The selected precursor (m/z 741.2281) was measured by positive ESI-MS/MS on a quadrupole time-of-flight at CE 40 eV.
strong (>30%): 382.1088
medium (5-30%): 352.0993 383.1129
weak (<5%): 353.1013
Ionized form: [2M+Na]+
Formula: C19H21NO4S
Note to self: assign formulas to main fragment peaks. 382.1088 C19H21NNaO4S+
